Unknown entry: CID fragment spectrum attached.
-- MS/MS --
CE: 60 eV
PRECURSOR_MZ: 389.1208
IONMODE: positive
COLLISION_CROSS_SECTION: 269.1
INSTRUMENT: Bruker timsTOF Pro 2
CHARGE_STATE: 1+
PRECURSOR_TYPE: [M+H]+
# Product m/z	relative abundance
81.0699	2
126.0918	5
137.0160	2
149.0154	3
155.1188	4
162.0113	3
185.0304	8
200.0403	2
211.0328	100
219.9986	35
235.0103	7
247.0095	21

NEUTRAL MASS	388.1125
PRECURSOR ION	C19H22ClN4OS+
FRAGMENTS	247.0095 C12H8ClN2S+; 235.0103 C11H8ClN2S+; 211.0328 C12H7N2S+; 162.0113 C7H4N3S+; 155.1188 C8H15N2O+; 126.0918 C7H12NO+
FORMULA	C19H21ClN4OS
RDBE	11
GROUPS	amide, tertiary amine, benzene ring, piperidine, imidazole, thiazole, aryl chloride
SMILES	c1(-c2ccc(Cl)cc2)nc2sccn2c1CN1CCCC(CC(N)=O)C1
